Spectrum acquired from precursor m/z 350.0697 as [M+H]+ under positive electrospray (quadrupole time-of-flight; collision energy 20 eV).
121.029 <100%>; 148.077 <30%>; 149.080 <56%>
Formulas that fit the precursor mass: C13H17Cl2F4NO (+0.3 ppm), C16H15NO6S (+1.2 ppm), C11H22Cl2FN3S2 (+2.3 ppm); 103 CHNOPSFCl formulas within 10 ppm. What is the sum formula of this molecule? C16H15NO6S. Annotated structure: O=C(O)c1ccc(CCNS(=O)(=O)c2ccc3c(c2)OCO3)cc1.
